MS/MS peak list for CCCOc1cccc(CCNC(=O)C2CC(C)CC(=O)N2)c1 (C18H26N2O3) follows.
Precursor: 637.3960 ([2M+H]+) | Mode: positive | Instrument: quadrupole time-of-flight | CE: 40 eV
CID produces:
112.076 <38>[C6H10NO+]  163.113 <38>[C11H15O+]  180.139 <134>[C11H18NO+]  277.155 <158>[C15H21N2O3+]  319.202 <1000>[C18H27N2O3+]
CCS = 251.2
